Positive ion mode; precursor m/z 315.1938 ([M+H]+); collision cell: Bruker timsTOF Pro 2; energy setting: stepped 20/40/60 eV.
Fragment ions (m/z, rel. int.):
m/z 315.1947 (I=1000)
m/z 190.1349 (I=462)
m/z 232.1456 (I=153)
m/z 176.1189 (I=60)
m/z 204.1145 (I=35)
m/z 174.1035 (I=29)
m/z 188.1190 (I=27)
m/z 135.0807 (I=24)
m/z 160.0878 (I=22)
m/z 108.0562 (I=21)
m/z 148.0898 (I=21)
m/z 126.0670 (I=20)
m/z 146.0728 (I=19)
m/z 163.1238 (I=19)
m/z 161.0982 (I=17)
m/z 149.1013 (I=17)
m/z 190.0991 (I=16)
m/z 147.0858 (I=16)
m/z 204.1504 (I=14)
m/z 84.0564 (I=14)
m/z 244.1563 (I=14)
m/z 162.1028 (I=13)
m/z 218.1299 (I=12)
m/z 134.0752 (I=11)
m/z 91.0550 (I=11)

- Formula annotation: C16H22N6O
- Enter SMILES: Cn1cnnc1C1CN(c2ncnc3c2CCCCC3)CCO1
